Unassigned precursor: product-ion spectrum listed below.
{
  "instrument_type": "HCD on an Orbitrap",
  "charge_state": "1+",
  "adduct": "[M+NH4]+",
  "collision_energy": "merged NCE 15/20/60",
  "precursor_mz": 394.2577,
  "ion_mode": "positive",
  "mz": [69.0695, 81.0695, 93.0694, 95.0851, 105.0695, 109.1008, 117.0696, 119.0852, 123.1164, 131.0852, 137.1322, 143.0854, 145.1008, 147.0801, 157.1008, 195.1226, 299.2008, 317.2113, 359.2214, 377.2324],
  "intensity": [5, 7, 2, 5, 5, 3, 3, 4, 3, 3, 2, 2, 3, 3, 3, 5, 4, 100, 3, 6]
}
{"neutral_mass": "376.2250", "precursor_ion": "C22H36NO5+", "fragments": "377.2324 C22H33O5+; 317.2113 C20H29O3+; 299.2008 C20H27O2+; 119.0852 C9H11+; 105.0695 C8H9+; 95.0851 C7H11+; 81.0695 C6H9+; 69.0695 C5H9+", "neutral_losses": "H3N (ammonia from the adduct) to 377.2324", "diagnostic_ions": "69.0695 = prenyl cation", "formula": "C22H32O5", "rdbe": "7", "class": "Diterpenoids", "np_class": "Terpenoids > Diterpenoids > Labdane diterpenoids", "groups": "carboxylic acid; ester; aldehyde", "smiles": "CC(=O)OCC(=CC(=O)O)CCC1C(C=O)=CCC2C(C)(C)CCCC12C"}
